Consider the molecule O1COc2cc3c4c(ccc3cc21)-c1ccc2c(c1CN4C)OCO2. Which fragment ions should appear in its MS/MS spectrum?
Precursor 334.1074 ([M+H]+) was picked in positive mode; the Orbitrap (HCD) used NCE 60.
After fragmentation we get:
[218.0961,0.02] [246.0915,0.03](C17H12NO+) [261.0779,0.07](C17H11NO2+) [276.1015,0.09](C18H14NO2+) [289.0736,0.03](C18H11NO3+) [290.0813,0.06](C18H12NO3+) [304.0965,0.04](C19H14NO3+) [318.0758,1.00](C19H12NO4+) [319.0831,0.06](C19H13NO4+)
